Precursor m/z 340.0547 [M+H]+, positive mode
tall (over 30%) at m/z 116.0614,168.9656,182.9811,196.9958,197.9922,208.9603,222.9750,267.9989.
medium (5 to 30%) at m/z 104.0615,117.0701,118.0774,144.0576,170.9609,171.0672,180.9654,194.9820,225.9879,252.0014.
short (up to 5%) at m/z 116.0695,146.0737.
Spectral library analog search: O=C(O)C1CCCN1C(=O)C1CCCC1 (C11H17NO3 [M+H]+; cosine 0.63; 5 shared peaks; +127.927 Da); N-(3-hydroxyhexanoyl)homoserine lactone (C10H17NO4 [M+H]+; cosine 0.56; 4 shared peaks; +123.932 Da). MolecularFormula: C15H18BrNO3. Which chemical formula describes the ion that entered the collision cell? C15H19BrNO3+. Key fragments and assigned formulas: 267.9989 C11H11BrNO2+; 222.9750 C10H8BrO+; 208.9603 C9H6BrO+; 197.9922 C8H9BrN+; 196.9958 C9H10Br+; 182.9811 C8H8Br+; 168.9656 C7H6Br+; 116.0614 C9H8+. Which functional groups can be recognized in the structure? imide; alcohol; benzene ring; aryl bromide. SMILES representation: CCC(O)CN1C(=O)CC(C)(c2ccc(Br)cc2)C1=O. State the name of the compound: 3-(4-bromophenyl)-1-(2-hydroxybutyl)-3-methylpyrrolidine-2,5-dione. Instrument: Bruker timsTOF Pro 2. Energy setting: 40 eV. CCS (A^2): 171.2.
